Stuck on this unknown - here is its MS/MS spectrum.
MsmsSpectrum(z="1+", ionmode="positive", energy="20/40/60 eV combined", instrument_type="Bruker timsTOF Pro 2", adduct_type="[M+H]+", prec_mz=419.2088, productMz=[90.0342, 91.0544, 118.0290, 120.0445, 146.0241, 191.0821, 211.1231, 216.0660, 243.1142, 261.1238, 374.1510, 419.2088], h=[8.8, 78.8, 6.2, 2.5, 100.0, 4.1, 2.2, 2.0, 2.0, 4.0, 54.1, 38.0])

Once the [M+H]+ adduct is accounted for, M = 419.2088 - 1.0073 = 418.2015 Da.
At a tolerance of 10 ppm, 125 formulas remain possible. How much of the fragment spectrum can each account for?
C21H27FN4O4 -0.3 ppm, 100%
C17H26N10OS +0.8 ppm, 100%
C24H26N4O3 +2.5 ppm, 100%
Candidate C24H26N4O3 preferred (+2.5 ppm, RDBE 14); candidates such as C21H27FN4O4 achieve the same coverage only with more heteroatom kinds.
Which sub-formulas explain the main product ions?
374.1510 C22H20N3O3+, loss of dimethylamine or ethylamine (C2H7N)
146.0241 C8H4NO2+, loss of C16H23N3O
118.0290 C7H4NO+, loss of C17H23N3O2
91.0544 C7H7+, loss of C17H20N4O3; benzyl/tropylium
90.0342 C6H4N+, loss of C18H23N3O3
Q: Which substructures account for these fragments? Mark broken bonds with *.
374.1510 *C(=O)c1ccc(NC(=O)C2CCOC2c2cnn(Cc3ccccc3)c2)cc1
146.0241 *C(=O)Nc1ccc(C(*)=O)cc1
91.0544 *Cc1ccccc1
90.0342 *Nc1ccc(*)cc1
Confirmed: CN(C)C(=O)c1ccc(NC(=O)C2CCOC2c2cnn(Cc3ccccc3)c2)cc1 (C24H26N4O3).
